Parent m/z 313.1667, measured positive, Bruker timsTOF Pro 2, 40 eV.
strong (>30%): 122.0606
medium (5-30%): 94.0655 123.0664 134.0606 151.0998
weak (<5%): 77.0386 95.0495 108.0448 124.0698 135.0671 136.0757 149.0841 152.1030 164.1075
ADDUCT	[M+H]+
FORMULA	C17H20N4O2
SMILES	CCOc1ccccc1N(C)Cc1cc(-c2cnn(C)c2)no1
